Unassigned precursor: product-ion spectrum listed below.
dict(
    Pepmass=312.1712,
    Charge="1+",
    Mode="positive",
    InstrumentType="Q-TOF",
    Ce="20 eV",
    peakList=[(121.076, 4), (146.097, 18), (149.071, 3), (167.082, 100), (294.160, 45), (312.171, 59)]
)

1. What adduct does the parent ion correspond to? [M+H]+
2. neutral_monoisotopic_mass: 311.1634
3. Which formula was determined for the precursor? C18H22N3O2+
4. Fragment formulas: 294.160 C18H20N3O+; 146.097 C10H12N+; 121.076 C7H9N2+
5. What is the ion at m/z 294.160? C18H20N3O+
6. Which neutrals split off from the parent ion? H2O (water) to 294.160
7. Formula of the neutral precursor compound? C18H21N3O2
8. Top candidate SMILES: CN(C)c1ccnc(C(=O)N2CCc3ccccc3C2CO)c1
